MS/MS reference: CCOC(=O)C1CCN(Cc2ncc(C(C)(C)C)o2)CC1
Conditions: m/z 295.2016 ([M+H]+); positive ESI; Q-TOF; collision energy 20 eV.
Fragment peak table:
# m/z,Relative intensity
96.081,0.04
138.092,0.12
170.118,0.78
249.160,0.19
295.202,1.00
CCS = 179.8
